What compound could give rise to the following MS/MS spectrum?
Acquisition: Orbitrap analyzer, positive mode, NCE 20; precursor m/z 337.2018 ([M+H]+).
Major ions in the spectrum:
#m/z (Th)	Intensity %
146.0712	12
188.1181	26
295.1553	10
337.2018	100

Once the [M+H]+ adduct is accounted for, M = 337.2018 - 1.0073 = 336.1945 Da.
Considering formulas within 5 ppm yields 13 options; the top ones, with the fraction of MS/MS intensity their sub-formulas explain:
C20H32S2 -0.1 ppm, 22%
C10H22F2N10O -0.3 ppm, 76%
C20H24N4O -1.5 ppm, 100%
C13H21FN10 +3.1 ppm, 78%
C17H25FN4O2 -4.9 ppm, 78%
C20H24N4O (-1.5 ppm, RDBE 11) gives the best fit to the product ions.
Breaking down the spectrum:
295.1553 C17H19N4O+, loss of propene (C3H6)
188.1181 C11H14N3+, loss of C9H11NO
146.0712 C8H8N3+, loss of C12H17NO
We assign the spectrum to 3,5-DIMETHYL-N-{2-[3-(PROPAN-2-YL)-3H-IMIDAZO[4,5-B]PYRIDIN-2-YL]ETHYL}BENZAMIDE, formula C20H24N4O, SMILES Cc1cc(C)cc(C(=O)NCCc2nc3cccnc3n2C(C)C)c1.
